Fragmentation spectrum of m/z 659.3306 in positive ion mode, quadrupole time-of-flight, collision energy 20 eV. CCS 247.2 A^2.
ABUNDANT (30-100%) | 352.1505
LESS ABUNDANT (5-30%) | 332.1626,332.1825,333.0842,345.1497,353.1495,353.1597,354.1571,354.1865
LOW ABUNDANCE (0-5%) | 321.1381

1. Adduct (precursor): [2M+H]+
2. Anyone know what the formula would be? C19H23NO4
